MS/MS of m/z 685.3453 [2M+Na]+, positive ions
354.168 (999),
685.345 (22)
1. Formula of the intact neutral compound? C19H25NO4
2. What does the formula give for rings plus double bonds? 8
3. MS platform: Bruker timsTOF Pro 2
4. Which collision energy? 20/40/60 eV combined
5. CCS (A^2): 248.3
